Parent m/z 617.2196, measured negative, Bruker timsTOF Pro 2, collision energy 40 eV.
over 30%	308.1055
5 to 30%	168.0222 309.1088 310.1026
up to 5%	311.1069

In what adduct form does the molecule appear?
[2M-H]-
Neutral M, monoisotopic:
309.1132
Formula:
C16H20ClNO3
Report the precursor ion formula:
C32H39Cl2N2O6-
Groups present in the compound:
carboxylic acid, amide, benzene ring, aryl chloride
Annotation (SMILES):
Cc1ccc(C(=O)NC2(CC(=O)O)CCCCC2)c(Cl)c1
